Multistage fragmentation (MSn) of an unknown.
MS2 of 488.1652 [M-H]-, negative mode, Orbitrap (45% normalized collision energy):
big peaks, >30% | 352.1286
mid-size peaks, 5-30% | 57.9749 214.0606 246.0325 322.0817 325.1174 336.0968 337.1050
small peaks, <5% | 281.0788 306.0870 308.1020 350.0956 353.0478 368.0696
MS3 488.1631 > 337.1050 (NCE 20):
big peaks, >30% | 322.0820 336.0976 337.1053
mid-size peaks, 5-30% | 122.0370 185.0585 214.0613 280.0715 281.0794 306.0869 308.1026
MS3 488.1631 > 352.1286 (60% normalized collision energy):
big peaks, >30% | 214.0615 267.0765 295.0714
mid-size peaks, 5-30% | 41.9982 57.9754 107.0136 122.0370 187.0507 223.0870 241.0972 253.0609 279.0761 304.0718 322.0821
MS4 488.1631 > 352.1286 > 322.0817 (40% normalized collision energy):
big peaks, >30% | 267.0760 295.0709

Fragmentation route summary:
C27H26N3O4S- -(C8H8S)-> C19H18N3O4- -(C2H6)-> C17H12N3O4-
Question: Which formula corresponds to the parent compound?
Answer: C27H27N3O4S
Question: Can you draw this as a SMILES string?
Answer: COc1ccc(C2C3=C(CCCC3=O)Nc3[nH]c(SCc4ccc(C)cc4)nc(=O)c32)cc1OC
